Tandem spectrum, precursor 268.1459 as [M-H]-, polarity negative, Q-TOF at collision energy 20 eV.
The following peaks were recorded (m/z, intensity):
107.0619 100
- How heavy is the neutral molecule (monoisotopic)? 269.1528
- Based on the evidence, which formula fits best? C16H19N3O
- Functional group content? urea, benzene ring, pyridine
- Assigned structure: c1(CNC(=O)Nc2ccncc2C)ccc(CC)cc1
